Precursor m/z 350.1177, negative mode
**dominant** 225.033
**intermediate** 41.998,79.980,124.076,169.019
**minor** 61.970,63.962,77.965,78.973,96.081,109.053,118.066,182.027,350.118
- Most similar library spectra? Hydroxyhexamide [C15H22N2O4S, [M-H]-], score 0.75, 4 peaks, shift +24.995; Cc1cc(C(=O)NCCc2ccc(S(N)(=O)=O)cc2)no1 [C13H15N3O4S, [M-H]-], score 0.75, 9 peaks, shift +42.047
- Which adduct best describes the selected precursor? [M-H]-
- Which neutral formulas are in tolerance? C16H21N3O4S (-0.9 ppm), C13H19F2N3O6 (+2.2 ppm), C17H22FN3S2 (+3.0 ppm), C8H20ClF2N7O4 (+4.7 ppm); 41 CHNOPSFCl formulas within 5 ppm
- Neutral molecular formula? C16H21N3O4S
- The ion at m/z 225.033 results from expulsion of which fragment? C7H11NO
- Classification: Benzenoids > Benzene and substituted derivatives > Benzenesulfonamides
- 2D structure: CCC1=C(C)CN(C(=O)NCCc2ccc(S(N)(=O)=O)cc2)C1=O
- Instrument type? Orbitrap ID-X
- Energy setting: merged NCE 20/30/60
